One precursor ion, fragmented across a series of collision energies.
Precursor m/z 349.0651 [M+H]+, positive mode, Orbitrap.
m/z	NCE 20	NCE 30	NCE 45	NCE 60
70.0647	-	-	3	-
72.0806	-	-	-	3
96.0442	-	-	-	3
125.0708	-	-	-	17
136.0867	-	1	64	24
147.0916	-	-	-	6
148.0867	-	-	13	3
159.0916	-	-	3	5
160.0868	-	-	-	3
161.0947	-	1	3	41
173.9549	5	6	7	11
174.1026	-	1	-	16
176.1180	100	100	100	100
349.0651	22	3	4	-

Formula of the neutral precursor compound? C15H17BrN4O
Connectivity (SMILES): c1nccc(OC2CCN(c3ncc(CC)cn3)C2)c1Br
